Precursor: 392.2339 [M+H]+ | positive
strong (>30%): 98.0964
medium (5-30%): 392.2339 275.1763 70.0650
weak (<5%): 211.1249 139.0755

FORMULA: C24H29N3O2
PRECURSOR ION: C24H30N3O2+
FRAGMENTS: 275.1763 C16H23N2O2+; 98.0964 C6H12N+; 70.0650 C4H8N+
GROUPS: amide, methoxy, tertiary amine, benzene ring, indole, piperidine
SMILES: C1CCN(C)C(C(=O)NCC(c2ccc(OC)cc2)c2c[nH]c3ccccc23)C1
INSTRUMENT: Orbitrap ID-X
COLLISION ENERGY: stepped or merged NCE 20/30/60
